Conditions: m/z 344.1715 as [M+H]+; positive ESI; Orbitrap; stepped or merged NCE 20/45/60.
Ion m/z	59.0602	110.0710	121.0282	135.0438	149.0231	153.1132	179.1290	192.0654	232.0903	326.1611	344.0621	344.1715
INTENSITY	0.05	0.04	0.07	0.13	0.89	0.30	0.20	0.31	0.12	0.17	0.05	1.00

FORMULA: C17H21N5O3
GROUPS: amide, benzene ring, pyrimidine
SMILES: C1Oc2ccc(C(=O)NCCNc3cc(NCC)nc(C)n3)cc2O1
